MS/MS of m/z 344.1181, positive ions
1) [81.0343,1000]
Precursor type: [M+H]+. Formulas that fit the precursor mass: C16H17N5O2S (+1.5 ppm), C13H16ClF2N7 (-4.5 ppm), C13H13N9O3 (-9.7 ppm); 71 CHNOPSFCl formulas within 10 ppm. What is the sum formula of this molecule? C16H17N5O2S. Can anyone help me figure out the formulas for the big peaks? 81.0343 C5H5O+. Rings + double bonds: 11. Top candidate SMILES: c1(-c2nnc(SC3CCOCC3)n2Cc2ccco2)cnccn1. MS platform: Bruker timsTOF Pro 2. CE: 60 eV. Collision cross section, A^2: 176.6.
